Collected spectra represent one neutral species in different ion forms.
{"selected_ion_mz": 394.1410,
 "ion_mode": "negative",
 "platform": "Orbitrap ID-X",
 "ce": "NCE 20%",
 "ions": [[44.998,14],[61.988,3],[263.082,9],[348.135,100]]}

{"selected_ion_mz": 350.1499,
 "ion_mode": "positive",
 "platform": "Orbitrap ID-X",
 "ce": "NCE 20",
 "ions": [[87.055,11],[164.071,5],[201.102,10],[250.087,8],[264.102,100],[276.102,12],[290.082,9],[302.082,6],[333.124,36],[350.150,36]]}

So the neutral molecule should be 349.1428 from 394.1410 as [M+HCOO]-, 349.1426 from 350.1499 as [M+H]+.
FORMULA: C20H19N3O3
FRAGMENTS: from the [M+H]+ precursor, 333.124 C20H17N2O3+, 276.102 C18H14NO2+, 264.102 C17H14NO2+, 201.102 C12H13N2O+, 87.055 C3H7N2O+
SMILES: CNC(=O)C1Cc2c([nH]c3ccccc23)C(c2ccc3c(c2)OCO3)N1
